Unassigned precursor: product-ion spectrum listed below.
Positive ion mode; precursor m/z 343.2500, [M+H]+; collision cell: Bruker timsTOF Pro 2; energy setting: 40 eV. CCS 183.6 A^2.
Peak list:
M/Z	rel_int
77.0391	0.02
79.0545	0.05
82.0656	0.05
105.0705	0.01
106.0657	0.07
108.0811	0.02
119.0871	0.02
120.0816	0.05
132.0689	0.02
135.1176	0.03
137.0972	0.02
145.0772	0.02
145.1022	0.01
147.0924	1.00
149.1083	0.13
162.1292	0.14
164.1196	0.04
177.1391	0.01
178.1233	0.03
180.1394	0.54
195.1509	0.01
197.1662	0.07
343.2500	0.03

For [M+H]+ the neutral molecule weighs 343.2500 - 1.0073 = 342.2427.
13 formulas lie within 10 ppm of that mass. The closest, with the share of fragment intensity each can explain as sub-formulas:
C17H31FN4O2 -1.1 ppm, 55%
C20H30N4O +2.2 ppm, 100%
C13H27FN10 +6.7 ppm, 95%
Assigning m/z 197.1662 as C11H21N2O+ works for C20H30N4O; the same peak has no subformula in C13H27FN10.
On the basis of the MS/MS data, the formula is C20H30N4O (+2.2 ppm; 8 rings and double bonds).
Fragment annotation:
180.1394 C11H18NO+, loss of C9H13N3
162.1292 C11H16N+, loss of C9H15N3O
149.1083 C9H13N2+, loss of C11H18N2O
147.0924 C9H11N2+, loss of C11H20N2O
106.0657 C7H8N+, loss of C13H23N3O
Cleaved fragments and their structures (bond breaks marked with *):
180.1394 *C(=O)C1CCCC1C1CCNCC1
149.1083 *C1CCCc2nc(C)ncc21
147.0924 *C1CCCc2nc(C)ncc21
ID: Cc1ncc2c(n1)CCCC2NC(=O)C1CCCC1C1CCNCC1  FORMULA: C20H30N4O
